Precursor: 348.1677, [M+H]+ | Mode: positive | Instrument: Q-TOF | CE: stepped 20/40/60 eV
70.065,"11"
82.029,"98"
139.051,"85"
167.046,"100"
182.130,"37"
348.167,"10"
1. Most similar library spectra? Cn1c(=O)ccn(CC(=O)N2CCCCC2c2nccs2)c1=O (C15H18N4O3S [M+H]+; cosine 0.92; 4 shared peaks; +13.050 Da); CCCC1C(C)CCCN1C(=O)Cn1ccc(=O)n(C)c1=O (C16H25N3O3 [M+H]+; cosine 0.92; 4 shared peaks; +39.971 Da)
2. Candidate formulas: C16H21N5O4 (+3.1 ppm), C12H27ClFN3O5 (-5.5 ppm), C13H27F2NO5S (+7.6 ppm); 48 CHNOPSFCl formulas within 10 ppm
3. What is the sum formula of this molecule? C16H21N5O4
4. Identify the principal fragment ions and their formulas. 182.130 C9H16N3O+, 167.046 C7H7N2O3+, 139.051 C6H7N2O2+, 82.029 C4H4NO+, 70.065 C4H8N+
5. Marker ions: 70.065 = pyrrolinium (proline/pyrrolidine immonium)
6. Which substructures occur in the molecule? amide; pyrrolidine; pyrimidine
7. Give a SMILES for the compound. CC(C)c1nc(C2CCCN2C(=O)Cn2ccc(=O)n(C)c2=O)no1
